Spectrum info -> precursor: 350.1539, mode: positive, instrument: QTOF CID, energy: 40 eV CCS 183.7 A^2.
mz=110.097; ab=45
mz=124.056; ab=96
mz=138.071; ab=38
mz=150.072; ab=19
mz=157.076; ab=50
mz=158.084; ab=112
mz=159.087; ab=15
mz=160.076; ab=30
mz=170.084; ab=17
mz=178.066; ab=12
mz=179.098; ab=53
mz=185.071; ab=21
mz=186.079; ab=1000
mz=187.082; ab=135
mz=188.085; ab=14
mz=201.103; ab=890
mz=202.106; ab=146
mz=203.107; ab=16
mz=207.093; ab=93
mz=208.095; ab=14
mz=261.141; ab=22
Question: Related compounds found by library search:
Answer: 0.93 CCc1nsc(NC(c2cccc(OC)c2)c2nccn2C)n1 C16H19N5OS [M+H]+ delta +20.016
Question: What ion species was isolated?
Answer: [M+H]+
Question: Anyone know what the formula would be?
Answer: C17H23N3O3S
Question: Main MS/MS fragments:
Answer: 201.103 C12H13N2O+, 186.079 C11H10N2O+, 158.084 C10H10N2+, 157.076 C10H9N2+, 110.097 C7H12N+
Question: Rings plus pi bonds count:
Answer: 8
Question: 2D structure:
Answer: C=CCCCS(=O)(=O)NC(c1cccc(OC)c1)c1nccn1C
